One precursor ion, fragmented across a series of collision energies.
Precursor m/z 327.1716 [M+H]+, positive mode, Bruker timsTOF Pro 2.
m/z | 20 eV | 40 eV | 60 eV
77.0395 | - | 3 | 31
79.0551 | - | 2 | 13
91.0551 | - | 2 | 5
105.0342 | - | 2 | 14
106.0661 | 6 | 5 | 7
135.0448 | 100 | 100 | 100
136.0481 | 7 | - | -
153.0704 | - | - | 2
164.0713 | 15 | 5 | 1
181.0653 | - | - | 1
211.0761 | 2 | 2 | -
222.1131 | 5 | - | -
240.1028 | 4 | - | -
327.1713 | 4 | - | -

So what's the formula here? C19H22N2O3. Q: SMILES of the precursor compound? CC(C(=O)N(C)Cc1ccc2c(c1)OCO2)C(N)c1ccccc1.
